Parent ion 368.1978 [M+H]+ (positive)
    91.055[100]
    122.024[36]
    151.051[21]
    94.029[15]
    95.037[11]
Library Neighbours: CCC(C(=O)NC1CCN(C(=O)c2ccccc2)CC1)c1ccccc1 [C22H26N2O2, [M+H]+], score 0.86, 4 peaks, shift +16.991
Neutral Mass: 367.1896
Candidate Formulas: C21H25N3O3 (+2.5 ppm), C19H27F2N3S (+3.1 ppm), C15H27F2N3O5 (-3.7 ppm), C16H26ClN7O (+4.9 ppm), C14H30N3O6P (+9.0 ppm); 47 CHNOPSFCl formulas within 10 ppm
Formula: C21H25N3O3
Name: N-benzyl-2-{[2-(cyclohexyloxy)pyridin-4-yl]formamido}acetamide
Smiles: O=C(CNC(=O)c1ccnc(OC2CCCCC2)c1)NCc1ccccc1
Instrument: Bruker timsTOF Pro 2
Collision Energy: 60 eV
Ccs: 206.0
